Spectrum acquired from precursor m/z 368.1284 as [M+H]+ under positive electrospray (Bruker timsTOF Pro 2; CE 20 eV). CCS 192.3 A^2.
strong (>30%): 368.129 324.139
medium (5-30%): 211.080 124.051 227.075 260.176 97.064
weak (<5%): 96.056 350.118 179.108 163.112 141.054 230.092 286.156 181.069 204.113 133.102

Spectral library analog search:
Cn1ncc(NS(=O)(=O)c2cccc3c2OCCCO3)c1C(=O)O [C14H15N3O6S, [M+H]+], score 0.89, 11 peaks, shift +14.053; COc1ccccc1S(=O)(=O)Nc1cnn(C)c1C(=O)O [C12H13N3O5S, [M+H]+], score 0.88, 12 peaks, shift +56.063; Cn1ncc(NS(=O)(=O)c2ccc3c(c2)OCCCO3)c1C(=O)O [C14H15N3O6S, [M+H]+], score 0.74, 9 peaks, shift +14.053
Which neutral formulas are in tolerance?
C12H24ClF2NO7 (+0.5 ppm), C14H26NO6PS (-2.0 ppm), C16H21N3O5S (+2.5 ppm), C19H17F4NO2 (+4.3 ppm), C11H17ClF3N9 (-9.9 ppm); 97 CHNOPSFCl formulas within 10 ppm
State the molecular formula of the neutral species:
C16H21N3O5S
Which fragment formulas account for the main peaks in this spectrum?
350.118 C16H20N3O4S+, 324.139 C15H22N3O3S+, 227.075 C11H15O3S+, 211.080 C11H15O2S+, 124.051 C5H6N3O+, 96.056 C4H6N3+
Can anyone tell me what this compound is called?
4-(5-tert-butyl-2-methoxybenzenesulfonamido)-1-methyl-1H-pyrazole-5-carboxylic acid
Which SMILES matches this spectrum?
COc1ccc(C(C)(C)C)cc1S(=O)(=O)Nc1cnn(C)c1C(=O)O
